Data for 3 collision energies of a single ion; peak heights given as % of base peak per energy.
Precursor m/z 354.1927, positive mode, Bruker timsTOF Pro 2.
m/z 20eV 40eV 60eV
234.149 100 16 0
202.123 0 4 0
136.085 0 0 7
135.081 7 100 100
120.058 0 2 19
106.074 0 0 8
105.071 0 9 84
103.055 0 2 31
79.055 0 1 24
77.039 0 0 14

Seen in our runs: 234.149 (C14H20NO2+) tops the low-energy scan, 135.081 (C9H11O+) tops the high-energy scan.
ADDUCT: [M+H]+
FRAGMENTS: 234.149 C14H20NO2+, 135.081 C9H11O+, 105.071 C8H9+, 103.055 C8H7+, 79.055 C6H7+, 77.039 C6H5+
FORMULA: C19H23N5O2
SMILES: COc1ccc(CCN2CC(OC)CC2c2nnc3cnccn23)cc1
